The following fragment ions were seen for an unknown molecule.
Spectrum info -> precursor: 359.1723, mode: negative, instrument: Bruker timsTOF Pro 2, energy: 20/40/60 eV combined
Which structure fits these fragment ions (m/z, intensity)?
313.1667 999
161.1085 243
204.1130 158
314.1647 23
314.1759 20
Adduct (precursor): [M+HCOO]-. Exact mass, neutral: 314.1743. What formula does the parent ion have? C18H23N4O4-. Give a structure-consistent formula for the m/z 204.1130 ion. C11H14N3O-. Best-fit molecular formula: C17H22N4O2. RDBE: 9. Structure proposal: Cc1noc(C)c1CNC(=O)N1CCN(c2ccccc2)CC1.
